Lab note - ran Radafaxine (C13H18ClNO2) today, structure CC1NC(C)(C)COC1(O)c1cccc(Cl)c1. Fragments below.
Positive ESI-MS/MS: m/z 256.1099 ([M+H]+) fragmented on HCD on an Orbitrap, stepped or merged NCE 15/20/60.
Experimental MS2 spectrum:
tall, over 30%: 238.0994
medium, 5 to 30%: 103.0541; 130.0651; 131.0729; 132.0807; 139.0309; 166.0419; 167.0497; 256.1104
short, up to 5%: 55.0542; 56.0495; 71.0728; 150.0231; 184.0526
